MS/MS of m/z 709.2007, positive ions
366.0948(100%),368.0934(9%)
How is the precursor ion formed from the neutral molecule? [2M+Na]+
Neutral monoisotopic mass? 343.1054
Which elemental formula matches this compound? C16H19F2NO3S
Which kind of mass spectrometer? Bruker timsTOF Pro 2
CE: 40 eV
Collision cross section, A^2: 240.0
